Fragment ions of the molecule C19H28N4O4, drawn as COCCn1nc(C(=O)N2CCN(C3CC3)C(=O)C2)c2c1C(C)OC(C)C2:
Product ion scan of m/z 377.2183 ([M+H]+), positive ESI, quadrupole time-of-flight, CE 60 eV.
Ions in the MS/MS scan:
Dominant (30-100%): 135.0561,193.0979
Intermediate (5-30%): 149.0711,161.0712,179.0819,237.1239
Minor (0-5%): 77.0396,80.0501,106.0657,133.0765,192.1131,236.1396
